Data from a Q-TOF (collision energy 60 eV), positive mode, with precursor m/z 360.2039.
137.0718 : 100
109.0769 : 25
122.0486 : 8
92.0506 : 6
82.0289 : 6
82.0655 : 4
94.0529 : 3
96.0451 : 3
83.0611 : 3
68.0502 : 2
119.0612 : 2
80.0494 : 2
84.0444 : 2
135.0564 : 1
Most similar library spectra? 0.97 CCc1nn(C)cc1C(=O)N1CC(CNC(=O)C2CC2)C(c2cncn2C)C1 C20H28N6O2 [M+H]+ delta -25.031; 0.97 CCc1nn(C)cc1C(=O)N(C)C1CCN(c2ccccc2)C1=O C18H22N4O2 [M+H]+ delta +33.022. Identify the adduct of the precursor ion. [M+H]+. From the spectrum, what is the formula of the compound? C18H25N5O3. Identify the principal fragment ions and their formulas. 137.0718 C7H9N2O+, 109.0769 C6H9N2+, 92.0506 C6H6N+, 82.0655 C5H8N+, 82.0289 C4H4NO+. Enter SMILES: C(=O)(c1cn(C)nc1CC)N1CCCCC1c1nnc(C2CCCO2)o1.
